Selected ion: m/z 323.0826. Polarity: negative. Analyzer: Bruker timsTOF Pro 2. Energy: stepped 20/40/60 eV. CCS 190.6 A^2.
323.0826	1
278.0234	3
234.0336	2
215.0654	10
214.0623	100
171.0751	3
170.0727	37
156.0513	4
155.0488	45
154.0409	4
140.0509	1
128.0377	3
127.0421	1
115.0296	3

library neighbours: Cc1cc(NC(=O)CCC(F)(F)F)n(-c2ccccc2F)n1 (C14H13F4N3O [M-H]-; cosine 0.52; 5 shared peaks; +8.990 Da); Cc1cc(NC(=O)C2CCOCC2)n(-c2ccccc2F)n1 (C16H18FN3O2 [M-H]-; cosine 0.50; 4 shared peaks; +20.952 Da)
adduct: [M-H]-
candidate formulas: C14H22Cl2O4 (+1.1 ppm), C13H16N4O4S (+2.0 ppm), C11H18F5O3P (-4.6 ppm), C19H17O3P (-5.1 ppm), C19H11F3N2 (+7.5 ppm); 74 CHNOPSFCl formulas within 10 ppm
formula: C13H16N4O4S
precursor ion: C13H15N4O4S-
fragments: 278.0234 C11H8N3O4S-, 214.0623 C11H8N3O2-, 170.0727 C10H8N3-, 154.0409 C9H4N3-
smiles: CN(C)S(=O)(=O)Nc1ccc(-c2nn(C)cc2C(=O)O)cc1
